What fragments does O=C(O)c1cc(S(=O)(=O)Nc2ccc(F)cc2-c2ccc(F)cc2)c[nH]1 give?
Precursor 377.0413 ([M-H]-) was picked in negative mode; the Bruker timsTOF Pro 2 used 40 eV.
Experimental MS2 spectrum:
```text
- 81.0220 <53>
- 109.0171 <24>
- 128.9897 <124>
- 202.0474 <1000>
- 204.0630 <93>
- 229.0588 <80>
```
